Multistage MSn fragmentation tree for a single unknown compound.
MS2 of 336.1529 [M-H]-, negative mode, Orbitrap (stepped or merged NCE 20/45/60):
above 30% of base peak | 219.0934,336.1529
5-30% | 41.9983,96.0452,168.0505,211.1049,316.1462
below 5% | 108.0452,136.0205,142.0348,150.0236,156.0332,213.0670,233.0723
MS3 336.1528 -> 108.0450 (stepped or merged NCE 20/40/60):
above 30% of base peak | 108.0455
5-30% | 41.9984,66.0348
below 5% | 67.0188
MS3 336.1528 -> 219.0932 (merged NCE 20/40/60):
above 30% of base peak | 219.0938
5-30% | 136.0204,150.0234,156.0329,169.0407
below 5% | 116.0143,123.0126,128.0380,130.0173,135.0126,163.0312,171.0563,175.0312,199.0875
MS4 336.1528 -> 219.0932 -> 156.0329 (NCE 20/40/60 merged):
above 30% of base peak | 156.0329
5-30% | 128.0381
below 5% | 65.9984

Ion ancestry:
C17H20F2N3O2- -(C11H14F2N2O)-> C6H6NO-
- Provide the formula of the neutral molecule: C17H21F2N3O2
- Elucidated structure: O=C1CCCC(C(=O)Nc2cc(F)c(F)cc2N2CCCCC2)N1
